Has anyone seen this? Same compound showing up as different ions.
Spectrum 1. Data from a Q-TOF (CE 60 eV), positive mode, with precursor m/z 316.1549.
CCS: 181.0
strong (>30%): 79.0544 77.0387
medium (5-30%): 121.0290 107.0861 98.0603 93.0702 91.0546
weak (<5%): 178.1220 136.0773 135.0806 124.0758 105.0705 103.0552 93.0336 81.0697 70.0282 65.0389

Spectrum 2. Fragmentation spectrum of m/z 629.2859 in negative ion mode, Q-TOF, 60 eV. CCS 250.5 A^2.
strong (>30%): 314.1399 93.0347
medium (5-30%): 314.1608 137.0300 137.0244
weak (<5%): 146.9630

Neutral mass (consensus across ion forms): 315.1476 from 316.1549 as [M+H]+, 315.1466 from 629.2859 as [2M-H]-
Which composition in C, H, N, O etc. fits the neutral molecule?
C18H21NO4
Which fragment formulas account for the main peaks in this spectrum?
from the [2M-H]- precursor, 314.1399 C18H20NO4-; 137.0244 C7H5O3-; 93.0347 C6H5O-
Proposed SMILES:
O=C(O)c1ccc(OCCNC(=O)C2CC3CC2C2CC32)cc1
